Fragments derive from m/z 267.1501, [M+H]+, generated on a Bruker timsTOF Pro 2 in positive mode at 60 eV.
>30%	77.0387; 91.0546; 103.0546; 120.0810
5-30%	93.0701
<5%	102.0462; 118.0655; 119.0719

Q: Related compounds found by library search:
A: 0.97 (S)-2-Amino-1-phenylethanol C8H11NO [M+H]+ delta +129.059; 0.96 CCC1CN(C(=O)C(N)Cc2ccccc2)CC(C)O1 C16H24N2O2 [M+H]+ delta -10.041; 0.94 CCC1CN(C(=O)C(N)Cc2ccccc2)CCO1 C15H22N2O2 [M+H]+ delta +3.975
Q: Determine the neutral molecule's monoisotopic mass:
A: 266.1419
Q: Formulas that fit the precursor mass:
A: C15H23O2P (-2.8 ppm), C17H18N2O (+3.4 ppm), C7H19FN8S (-3.5 ppm), C10H15FN8 (+9.2 ppm); 14 CHNOPSFCl formulas within 10 ppm
Q: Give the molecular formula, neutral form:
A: C17H18N2O
Q: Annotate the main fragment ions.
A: 120.0810 C8H10N+, 103.0546 C8H7+, 77.0387 C6H5+
Q: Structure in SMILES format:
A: NC(Cc1ccccc1)C(=O)N1Cc2ccccc2C1
